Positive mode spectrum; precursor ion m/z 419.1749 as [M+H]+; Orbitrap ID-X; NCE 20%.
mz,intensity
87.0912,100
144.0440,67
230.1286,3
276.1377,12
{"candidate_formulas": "C20H32ClO5P (+0.1 ppm), C20H26N4O4S (+0.4 ppm), C13H29ClFN6O4P (+3.8 ppm); 77 CHNOPSFCl formulas within 5 ppm", "formula": "C20H26N4O4S", "smiles": "COC(=O)C(CCSC)NC(=O)N1CCN(C(=O)c2c[nH]c3ccccc23)CC1"}
